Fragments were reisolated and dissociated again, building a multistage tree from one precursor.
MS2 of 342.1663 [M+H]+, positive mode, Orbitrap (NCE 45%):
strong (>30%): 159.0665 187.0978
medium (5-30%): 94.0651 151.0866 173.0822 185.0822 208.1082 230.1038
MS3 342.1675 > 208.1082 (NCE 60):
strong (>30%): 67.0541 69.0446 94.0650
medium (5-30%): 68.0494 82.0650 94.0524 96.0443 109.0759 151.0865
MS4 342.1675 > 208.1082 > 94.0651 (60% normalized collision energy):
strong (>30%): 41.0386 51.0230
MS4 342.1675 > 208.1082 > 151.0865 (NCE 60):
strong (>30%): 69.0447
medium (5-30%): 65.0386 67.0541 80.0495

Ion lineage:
C16H20N7O2+ -(C6H6N4)-> C10H14N3O2+ -(C2H3NO)-> C8H11N2O+
formula: C16H19N7O2
smiles: Cn1c(N2CCC(Nc3ncnn4cccc34)C2)cc(=O)n(C)c1=O
